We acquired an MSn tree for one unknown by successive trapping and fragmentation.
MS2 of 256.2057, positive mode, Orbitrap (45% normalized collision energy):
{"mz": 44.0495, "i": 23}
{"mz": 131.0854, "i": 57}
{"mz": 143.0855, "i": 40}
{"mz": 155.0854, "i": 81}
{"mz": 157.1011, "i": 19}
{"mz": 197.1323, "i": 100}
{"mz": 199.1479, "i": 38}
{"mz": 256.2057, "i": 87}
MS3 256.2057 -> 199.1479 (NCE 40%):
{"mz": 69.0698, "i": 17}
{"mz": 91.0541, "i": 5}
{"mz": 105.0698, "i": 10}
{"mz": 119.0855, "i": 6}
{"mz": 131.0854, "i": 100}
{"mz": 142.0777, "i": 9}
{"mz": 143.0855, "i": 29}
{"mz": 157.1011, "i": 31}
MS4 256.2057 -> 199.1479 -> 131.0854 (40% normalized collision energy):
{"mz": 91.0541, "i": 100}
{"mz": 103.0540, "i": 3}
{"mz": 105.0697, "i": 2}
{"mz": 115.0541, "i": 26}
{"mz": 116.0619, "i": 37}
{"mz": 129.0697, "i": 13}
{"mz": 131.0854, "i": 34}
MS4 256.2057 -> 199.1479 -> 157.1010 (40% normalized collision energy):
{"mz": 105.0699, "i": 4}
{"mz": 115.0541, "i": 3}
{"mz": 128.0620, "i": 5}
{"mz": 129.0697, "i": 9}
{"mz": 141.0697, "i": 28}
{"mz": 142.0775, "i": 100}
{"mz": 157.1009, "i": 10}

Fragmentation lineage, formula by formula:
C18H26N+ -(C3H7N)-> C15H19+ -(C5H8)-> C10H11+
C18H26N+ -(C3H7N)-> C15H19+ -(C3H6)-> C12H13+
ADDUCT	[M+H]+
FORMULA	C18H25N
SMILES	C1CN(C)C2Cc3ccc(C)cc3C13CCCCC23
NAME	N,3-Dimethylmorphinan
